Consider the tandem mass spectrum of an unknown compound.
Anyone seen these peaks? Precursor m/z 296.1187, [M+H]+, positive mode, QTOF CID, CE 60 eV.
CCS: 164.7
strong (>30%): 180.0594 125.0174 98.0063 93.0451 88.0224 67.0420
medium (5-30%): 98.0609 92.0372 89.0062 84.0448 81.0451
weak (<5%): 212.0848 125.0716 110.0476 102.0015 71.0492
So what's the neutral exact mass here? 295.1103
Elemental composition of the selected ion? C12H18N5O2S+
Which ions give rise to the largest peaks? 180.0594 C8H10N3S+; 125.0174 C5H5N2S+; 98.0063 C4H4NS+; 93.0451 C5H5N2+; 92.0372 C5H4N2+; 84.0448 C4H6NO+; 81.0451 C4H5N2+; 67.0420 C4H5N+
The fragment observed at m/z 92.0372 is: C5H4N2+
Seeing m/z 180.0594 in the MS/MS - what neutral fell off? C4H8N2O2
Which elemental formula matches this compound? C12H17N5O2S
Hydrogen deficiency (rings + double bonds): 7
Substructures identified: methoxy; aniline nitrogen; pyrrolidine
Candidate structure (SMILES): CCc1nsc(N2CC(OC)CC2c2nnc(C)o2)n1
